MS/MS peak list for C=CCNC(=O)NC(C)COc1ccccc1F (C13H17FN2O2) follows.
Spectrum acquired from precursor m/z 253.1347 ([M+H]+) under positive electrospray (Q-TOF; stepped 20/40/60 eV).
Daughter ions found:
74.0154 , 20 <C6H2+>; 75.0231 , 43 <C6H3+>; 77.0386 , 66 <C6H5+>; 83.0293 , 204 <C5H4F+>; 95.0294 , 111 <C6H4F+>; 97.0450 , 79 <C6H6F+>; 111.0245 , 138 <C6H4FO+>; 113.0399 , 37 <C6H6FO+>; 125.0401 , 391 <C7H6FO+>; 141.1024 , 89 <C7H13N2O+>; 153.0715 , 468 <C9H10FO+>; 170.0981 , 999 <C9H13FNO+>; 253.1350 , 40 <C13H18FN2O2+>
